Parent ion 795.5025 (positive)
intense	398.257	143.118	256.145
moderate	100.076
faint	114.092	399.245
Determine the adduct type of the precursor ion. [2M+H]+
Monoisotopic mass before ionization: 397.2478
Which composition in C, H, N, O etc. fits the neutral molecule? C22H31N5O2
Which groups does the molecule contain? alcohol, tertiary amine, urea, benzene ring, pyrrolidine, imidazole
Structure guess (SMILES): O=C(NC(c1nc2ccccc2[nH]1)C1CCCCC1)N1CC(N2CCC(O)C2)C1
Which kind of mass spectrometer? Bruker timsTOF Pro 2
CE: 40 eV
CCS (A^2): 274.6
